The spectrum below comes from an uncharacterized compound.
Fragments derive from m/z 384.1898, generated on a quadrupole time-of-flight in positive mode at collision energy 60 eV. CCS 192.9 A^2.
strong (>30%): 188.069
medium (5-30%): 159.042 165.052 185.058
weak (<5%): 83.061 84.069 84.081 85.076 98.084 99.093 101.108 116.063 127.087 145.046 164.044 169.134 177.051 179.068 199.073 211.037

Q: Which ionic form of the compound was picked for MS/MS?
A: [M+H]+
Q: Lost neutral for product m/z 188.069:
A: C10H16N2O2
Q: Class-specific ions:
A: 84.081 = tetrahydropyridinium (piperidine type)
Q: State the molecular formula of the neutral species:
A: C19H24F3N3O2
Q: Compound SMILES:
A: c1cc(C(F)(F)F)ccc1C1C(C(=O)N2CCNC(C)C2)CCC(=O)N1C
Q: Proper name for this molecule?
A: 1-methyl-5-(3-methylpiperazine-1-carbonyl)-6-[4-(trifluoromethyl)phenyl]piperidin-2-one
